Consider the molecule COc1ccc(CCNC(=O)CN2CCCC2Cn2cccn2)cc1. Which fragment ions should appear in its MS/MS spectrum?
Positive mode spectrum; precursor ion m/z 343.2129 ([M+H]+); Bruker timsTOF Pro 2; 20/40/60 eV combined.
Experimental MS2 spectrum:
DOMINANT, > 30 %: 96.081 [C6H10N+] 275.176 [C16H23N2O2+] 343.213 [C19H27N4O2+]
INTERMEDIATE, 5–30 %: 112.076 [C6H10NO+] 135.081 [C9H11O+] 164.119 [C9H14N3+]
MINOR, ≤ 5 %: 84.081 [C5H10N+] 105.070 [C8H9+]
